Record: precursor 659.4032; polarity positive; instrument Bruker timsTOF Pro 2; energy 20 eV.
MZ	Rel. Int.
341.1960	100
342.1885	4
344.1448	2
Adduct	[2M+Na]+
Formula	C17H26N4O2
Precursor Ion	C34H52N8NaO4+
